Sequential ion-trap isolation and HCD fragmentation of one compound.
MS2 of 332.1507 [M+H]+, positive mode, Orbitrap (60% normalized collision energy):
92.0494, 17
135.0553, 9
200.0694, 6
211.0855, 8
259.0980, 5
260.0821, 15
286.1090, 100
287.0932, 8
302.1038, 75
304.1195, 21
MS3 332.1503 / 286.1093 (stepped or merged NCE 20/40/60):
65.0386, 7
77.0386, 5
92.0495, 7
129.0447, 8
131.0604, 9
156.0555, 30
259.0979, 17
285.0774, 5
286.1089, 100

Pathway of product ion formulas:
C19H18N5O+, minus C2H6O gives C17H12N5+
- Write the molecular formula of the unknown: C19H17N5O
- Record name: N-(2-ethoxyphenyl)-1-phenyl-1H-pyrazolo[3,4-d]pyrimidin-4-amine
- Which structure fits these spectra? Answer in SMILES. CCOc1ccccc1Nc1ncnc2c1cnn2-c1ccccc1
